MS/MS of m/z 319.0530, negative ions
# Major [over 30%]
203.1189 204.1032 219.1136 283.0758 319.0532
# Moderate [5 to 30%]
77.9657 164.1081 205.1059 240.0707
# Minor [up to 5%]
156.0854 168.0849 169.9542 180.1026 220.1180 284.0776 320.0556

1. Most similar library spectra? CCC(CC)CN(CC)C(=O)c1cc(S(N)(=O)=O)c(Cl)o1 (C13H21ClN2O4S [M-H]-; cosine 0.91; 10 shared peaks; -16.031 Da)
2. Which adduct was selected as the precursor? [M-H]-
3. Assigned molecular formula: C12H17ClN2O4S
4. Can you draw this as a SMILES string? CCC1C(C)CCN1C(=O)c1cc(S(N)(=O)=O)c(Cl)o1
5. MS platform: Bruker timsTOF Pro 2
6. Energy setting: 20 eV
7. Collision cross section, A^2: 178.5
